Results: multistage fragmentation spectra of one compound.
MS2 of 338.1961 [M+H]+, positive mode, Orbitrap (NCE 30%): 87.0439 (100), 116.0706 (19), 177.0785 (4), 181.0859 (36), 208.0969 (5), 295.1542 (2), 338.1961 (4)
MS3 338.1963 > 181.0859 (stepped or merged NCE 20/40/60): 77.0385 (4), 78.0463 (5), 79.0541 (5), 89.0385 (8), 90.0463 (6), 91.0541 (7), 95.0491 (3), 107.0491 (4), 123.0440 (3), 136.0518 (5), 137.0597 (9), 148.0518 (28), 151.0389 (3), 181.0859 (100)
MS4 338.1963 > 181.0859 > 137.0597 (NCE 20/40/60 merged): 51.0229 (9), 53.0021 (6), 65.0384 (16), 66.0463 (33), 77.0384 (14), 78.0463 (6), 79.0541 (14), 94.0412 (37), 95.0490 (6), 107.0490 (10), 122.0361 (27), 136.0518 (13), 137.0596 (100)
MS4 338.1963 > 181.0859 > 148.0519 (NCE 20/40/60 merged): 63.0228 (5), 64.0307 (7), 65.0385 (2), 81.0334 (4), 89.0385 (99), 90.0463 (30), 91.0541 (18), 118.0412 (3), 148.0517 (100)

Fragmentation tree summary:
C18H28NO5+ -(C8H15NO2)-> C10H13O3+ -(C2H4O)-> C8H9O2+
C18H28NO5+ -(C8H15NO2)-> C10H13O3+ -(CH5O)-> C9H8O2+
Which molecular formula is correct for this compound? C18H27NO5. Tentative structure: COc1cc(C2NCCC3(OCCO3)C2(C)C)cc(OC)c1OC.
